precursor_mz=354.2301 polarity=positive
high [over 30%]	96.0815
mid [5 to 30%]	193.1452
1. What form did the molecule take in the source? [M+H]+
2. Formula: C20H27N5O
3. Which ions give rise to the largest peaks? 193.1452 C10H17N4+; 96.0815 C6H10N+
4. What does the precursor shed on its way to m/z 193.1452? C10H11NO
5. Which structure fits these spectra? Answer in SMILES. CCn1cnnc1C1CCN(CC(=O)N2c3ccccc3CC2C)CC1
6. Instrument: Bruker timsTOF Pro 2
7. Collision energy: 40 eV
